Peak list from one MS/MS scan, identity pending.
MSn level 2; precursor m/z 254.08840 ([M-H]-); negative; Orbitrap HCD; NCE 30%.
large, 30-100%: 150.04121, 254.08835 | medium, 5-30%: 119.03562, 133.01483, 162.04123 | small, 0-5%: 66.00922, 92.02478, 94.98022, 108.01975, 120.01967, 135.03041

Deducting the [M-H]- adduct from the precursor gives 254.08840 + 1.0073 = 255.0957 Da.
Accurate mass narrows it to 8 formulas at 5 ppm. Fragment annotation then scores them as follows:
C10H14FN5S +1.1 ppm, 8%
C9H21NO3S2 -2.4 ppm, 66%
C8H16F2N3O2P +3.4 ppm, 2%
C9H13N5O4 -4.2 ppm, 98%
m/z 120.01967 unexplained by C9H21NO3S2; explained by C9H13N5O4 as C5H2N3O-.
Preferred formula C9H13N5O4 -- -4.2 ppm, RDBE 6, strongest fragment support.
Peak-by-peak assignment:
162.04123 C6H4N5O-, loss of C3H8O3
150.04121 C5H4N5O-, loss of C4H8O3
133.01483 C5HN4O-, loss of C4H11NO3
Substructures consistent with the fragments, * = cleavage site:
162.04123 *Cn1cnc2c(=O)nc(N)[nH]c21
150.04121 *n1cnc2c(=O)nc(N)[nH]c21
133.01483 *c1nc(=O)c2ncn(*)c2[nH]1
NPClassifier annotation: Alkaloids / Pseudoalkaloids
Which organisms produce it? Homo sapiens, Acremonium persicinum
Pretty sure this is Ganciclovir, C9H13N5O4, SMILES Nc1nc(=O)c2ncn(COC(CO)CO)c2[nH]1.
